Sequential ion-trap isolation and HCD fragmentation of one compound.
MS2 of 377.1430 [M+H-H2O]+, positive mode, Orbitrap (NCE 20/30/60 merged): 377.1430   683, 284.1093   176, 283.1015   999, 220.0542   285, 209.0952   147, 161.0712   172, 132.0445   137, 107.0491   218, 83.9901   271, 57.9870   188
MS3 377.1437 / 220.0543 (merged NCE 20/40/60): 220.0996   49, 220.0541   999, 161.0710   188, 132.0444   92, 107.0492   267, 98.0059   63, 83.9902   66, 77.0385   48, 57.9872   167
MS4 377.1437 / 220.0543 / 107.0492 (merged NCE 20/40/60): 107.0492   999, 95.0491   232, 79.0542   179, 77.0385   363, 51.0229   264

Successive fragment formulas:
C21H21N4OS+, minus C11H11N gives C10H10N3OS+, minus C3H3N3S gives C7H7O+
Question: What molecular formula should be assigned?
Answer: C21H22N4O2S
Question: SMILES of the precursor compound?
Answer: Nn1c(COc2ccccc2)nnc1SCC(=O)c1ccc2c(c1)CCCC2
